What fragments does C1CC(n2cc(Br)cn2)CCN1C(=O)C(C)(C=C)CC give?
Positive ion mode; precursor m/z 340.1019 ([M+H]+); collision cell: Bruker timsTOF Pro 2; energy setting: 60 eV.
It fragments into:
| m/z | rel. int. | ion |
|---|---|---|
| 65.0402 | 6 | C5H5+ |
| 67.0555 | 3 | C5H7+ |
| 80.0499 | 5 | C5H6N+ |
| 82.0663 | 18 | C5H8N+ |
| 83.0865 | 100 | C6H11+ |
| 84.0817 | 20 | C5H10N+ |
| 97.0397 | 3 |  |
| 109.0897 | 5 | C7H11N+ |
| 146.9559 | 8 | C3H4BrN2+ |
Ion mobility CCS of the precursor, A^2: 173.0
